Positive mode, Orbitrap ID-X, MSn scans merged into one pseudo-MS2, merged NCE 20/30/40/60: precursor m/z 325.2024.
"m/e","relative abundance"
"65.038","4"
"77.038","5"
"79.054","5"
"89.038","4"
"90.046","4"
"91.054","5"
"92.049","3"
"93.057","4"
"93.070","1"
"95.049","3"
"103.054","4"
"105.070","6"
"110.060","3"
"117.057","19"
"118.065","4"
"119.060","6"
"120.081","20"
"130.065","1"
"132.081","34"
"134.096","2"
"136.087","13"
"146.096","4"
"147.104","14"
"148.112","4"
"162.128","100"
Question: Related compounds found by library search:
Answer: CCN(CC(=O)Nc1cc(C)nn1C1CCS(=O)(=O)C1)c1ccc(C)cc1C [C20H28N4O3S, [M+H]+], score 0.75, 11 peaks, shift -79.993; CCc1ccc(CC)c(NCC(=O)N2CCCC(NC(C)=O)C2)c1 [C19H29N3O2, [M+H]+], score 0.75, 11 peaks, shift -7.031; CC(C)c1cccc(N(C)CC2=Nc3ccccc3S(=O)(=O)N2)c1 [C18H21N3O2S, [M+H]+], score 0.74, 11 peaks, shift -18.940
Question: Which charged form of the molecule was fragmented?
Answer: [M+H]+
Question: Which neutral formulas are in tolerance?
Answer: C19H24N4O (+0.3 ppm), C15H29FO6 (+0.9 ppm), C11H28N6O3S (+2.4 ppm), C17H29N2O2P (-4.8 ppm); 11 CHNOPSFCl formulas within 5 ppm
Question: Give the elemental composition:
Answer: C19H24N4O
Question: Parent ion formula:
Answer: C19H25N4O+
Question: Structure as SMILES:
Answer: CCC(Nc1ccc(C)cc1C)C(=O)NN=Cc1cccc(C)n1
Question: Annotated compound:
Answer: 2-(2,4-dimethylanilino)-N'-[(6-methyl-2-pyridinyl)methylene]butanohydrazide
